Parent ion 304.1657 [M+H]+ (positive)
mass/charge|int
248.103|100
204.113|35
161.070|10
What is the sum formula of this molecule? C16H21N3O3
Identify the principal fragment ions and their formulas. 248.103 C12H14N3O3+, 204.113 C11H14N3O+, 161.070 C9H9N2O+
Groups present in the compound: lactam, carbamate, pyridine, piperidine
What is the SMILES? CC(C)(C)OC(=O)N1CCC2(CC1)C(=O)Nc1ncccc12
Instrument: Orbitrap ID-X
CE: 30% (normalized)
